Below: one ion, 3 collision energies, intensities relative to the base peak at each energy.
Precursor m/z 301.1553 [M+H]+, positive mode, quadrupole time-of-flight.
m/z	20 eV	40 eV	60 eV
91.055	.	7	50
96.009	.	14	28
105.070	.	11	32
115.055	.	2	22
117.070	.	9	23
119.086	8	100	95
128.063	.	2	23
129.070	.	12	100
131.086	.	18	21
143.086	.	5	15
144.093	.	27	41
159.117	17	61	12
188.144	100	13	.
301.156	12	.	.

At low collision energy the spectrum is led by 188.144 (C13H18N+); at high energy, 129.070 (C10H9+) takes over.
{"fragments": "188.144 C13H18N+, 159.117 C12H15+, 144.093 C11H12+, 143.086 C11H11+, 131.086 C10H11+, 129.070 C10H9+, 128.063 C10H8+, 119.086 C9H11+", "formula": "C17H20N2O3", "smiles": "Cc1ccc(C)c(C2CCCN2Cc2nc(C(=O)O)co2)c1"}
